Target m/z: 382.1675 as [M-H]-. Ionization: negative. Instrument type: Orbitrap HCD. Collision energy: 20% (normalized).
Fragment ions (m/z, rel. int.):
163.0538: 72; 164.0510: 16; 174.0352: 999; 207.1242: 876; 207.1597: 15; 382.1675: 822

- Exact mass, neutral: 383.1758
- Candidate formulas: C16H27F2NO7 (-2.0 ppm), C13H30N5O4PS (-2.2 ppm), C20H22FN5O2 (-2.5 ppm), C17H31F2NO2S2 (-4.3 ppm), C11H25N7O8 (-4.4 ppm); 35 CHNOPSFCl formulas within 5 ppm
- Formula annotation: C20H22FN5O2
- Groups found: amide; benzene ring; indole; piperidine; pyrazole; aryl fluoride
- Enter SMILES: CC(=O)Nc1cn[nH]c1C1CCCN(C(=O)Cc2c[nH]c3cc(F)ccc23)C1
